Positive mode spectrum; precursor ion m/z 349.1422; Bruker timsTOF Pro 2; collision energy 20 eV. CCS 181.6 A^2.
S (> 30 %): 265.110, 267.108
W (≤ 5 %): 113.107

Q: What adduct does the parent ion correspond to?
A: [M+H]+
Q: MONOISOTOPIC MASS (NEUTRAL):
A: 348.1353
Q: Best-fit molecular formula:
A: C17H21ClN4O2
Q: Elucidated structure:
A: Cc1noc(C(C)N2CCN(C(=O)Cc3ccccc3Cl)CC2)n1
Q: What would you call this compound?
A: 2-(2-chlorophenyl)-1-{4-[1-(3-methyl-1,2,4-oxadiazol-5-yl)ethyl]piperazin-1-yl}ethan-1-one
